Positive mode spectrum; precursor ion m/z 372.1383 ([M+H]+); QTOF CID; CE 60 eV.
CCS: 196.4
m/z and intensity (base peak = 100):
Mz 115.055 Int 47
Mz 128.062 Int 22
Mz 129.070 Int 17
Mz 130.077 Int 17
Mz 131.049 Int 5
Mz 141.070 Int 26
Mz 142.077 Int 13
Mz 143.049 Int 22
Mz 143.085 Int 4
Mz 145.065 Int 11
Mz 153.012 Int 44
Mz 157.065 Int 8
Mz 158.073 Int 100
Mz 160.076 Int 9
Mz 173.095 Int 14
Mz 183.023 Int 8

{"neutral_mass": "371.1304", "precursor_ion": "C19H22N3O3S+", "fragments": "153.012 C6H5N2OS+; 143.049 C10H7O+; 141.070 C11H9+; 128.062 C10H8+; 115.055 C9H7+", "formula": "C19H21N3O3S", "rdbe": "11", "groups": "methoxy, urea, benzene ring, thiazole", "smiles": "COc1ccc2c(c1)C1(CC1)CN(C(=O)Nc1nc3c(s1)COCC3)C2"}
